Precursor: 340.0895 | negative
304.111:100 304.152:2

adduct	[M+Cl]-
formula	C15H19N3O2S
smiles	CNS(=O)(=O)c1cccnc1Nc1cccc(C(C)C)c1
instrument	Orbitrap ID-X
collision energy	NCE 15
